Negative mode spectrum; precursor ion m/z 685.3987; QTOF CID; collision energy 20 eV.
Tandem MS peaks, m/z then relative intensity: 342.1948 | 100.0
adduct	[2M-H]-
neutral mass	343.2008
formula	C18H25N5O2
fragments	342.1948 C18H24N5O2-
rdbe	9
